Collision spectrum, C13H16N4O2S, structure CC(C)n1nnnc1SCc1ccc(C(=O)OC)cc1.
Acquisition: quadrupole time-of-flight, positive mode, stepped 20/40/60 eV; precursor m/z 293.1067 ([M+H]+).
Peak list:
Product m/z, RA %
261.081, 4
251.060, 2
219.034, 7
149.060, 100
149.006, 11
121.065, 76
121.011, 3
118.042, 6
106.041, 2
91.054, 10
90.046, 10
89.039, 4
78.046, 6
77.039, 9
CCS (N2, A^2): 167.2
